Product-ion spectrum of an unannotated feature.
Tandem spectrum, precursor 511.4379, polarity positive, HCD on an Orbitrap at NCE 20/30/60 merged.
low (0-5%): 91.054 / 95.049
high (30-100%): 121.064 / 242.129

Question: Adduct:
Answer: [M]+
Question: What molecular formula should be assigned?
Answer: C32H55N4O+
Question: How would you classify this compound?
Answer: Anisoles
Question: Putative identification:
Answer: thonzonium
Question: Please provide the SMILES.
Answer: CCCCCCCCCCCCCCCC[N+](C)(C)CCN(Cc1ccc(OC)cc1)c1ncccn1
